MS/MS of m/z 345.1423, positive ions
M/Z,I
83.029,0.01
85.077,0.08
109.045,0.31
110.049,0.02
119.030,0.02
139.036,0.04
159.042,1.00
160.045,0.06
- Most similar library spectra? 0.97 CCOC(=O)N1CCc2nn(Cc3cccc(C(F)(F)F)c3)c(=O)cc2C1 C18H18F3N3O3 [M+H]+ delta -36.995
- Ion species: [M+H]+
- Candidate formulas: C11H25FN4O3S2 (-0.5 ppm), C16H19F3N2O3 (+0.7 ppm), C8H22Cl2N10O (-1.4 ppm), C11H17F5N6O (-9.8 ppm); 71 CHNOPSFCl formulas within 10 ppm
- Which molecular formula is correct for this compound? C16H19F3N2O3
- Product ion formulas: 159.042 C8H6F3+, 139.036 C8H5F2+, 109.045 C7H6F+, 85.077 C4H9N2+
- Unsaturation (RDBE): 7
- What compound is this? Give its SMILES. CC(C(=O)O)C(=O)N1CCN(Cc2ccc(C(F)(F)F)cc2)CC1
- Instrument: Bruker timsTOF Pro 2
- Which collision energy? 60 eV
- Collision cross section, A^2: 175.2
